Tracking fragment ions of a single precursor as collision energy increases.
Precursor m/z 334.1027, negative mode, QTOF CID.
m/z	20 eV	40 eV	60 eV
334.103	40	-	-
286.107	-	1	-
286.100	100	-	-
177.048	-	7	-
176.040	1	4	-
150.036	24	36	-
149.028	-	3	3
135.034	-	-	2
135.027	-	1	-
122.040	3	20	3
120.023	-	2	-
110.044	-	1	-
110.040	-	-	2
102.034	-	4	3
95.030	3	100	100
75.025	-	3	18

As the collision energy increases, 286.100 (C15H13FN3O2-) gives way to 95.030 (C6H4F-) as the dominant ion.
1. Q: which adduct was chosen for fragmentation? [M-H]-
2. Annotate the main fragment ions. 286.100 C15H13FN3O2-; 95.030 C6H4F-; 75.025 C6H3-
3. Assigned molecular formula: C16H18FN3O2S
4. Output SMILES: C(SC)C1CCCN1C(=O)c1nn(-c2cccc(F)c2)cc1O
5. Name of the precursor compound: 1-(3-fluorophenyl)-3-{2-[(methylsulfanyl)methyl]pyrrolidine-1-carbonyl}-1H-pyrazol-4-ol
